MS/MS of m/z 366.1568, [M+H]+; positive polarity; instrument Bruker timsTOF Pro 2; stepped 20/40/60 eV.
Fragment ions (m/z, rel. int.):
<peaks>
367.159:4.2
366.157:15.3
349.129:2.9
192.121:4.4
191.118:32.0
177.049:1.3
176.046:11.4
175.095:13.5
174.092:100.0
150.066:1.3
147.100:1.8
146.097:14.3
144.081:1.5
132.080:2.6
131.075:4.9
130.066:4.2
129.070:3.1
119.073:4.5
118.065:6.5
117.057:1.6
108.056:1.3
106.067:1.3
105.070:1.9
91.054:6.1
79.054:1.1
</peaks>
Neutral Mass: 365.1488
Precursor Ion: C19H20N5O3+
Fragments: 191.118 C11H15N2O+, 176.046 C8H6N3O2+, 174.092 C11H12NO+, 146.097 C10H12N+, 118.065 C8H8N+
Diagnostic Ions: 91.054 = benzyl/tropylium
Formula: C19H19N5O3
Rdbe: 13
Groups: amide, lactam, phenol, benzene ring, pyridine, pyrazole
Name: 4-hydroxy-1-methyl-N-{[3-(2-oxopyrrolidin-1-yl)phenyl]methyl}-1H-pyrazolo[3,4-b]pyridine-5-carboxamide
Smiles: O=C(NCc1cccc(N2CCCC2=O)c1)c1cnc2c(cnn2C)c1O
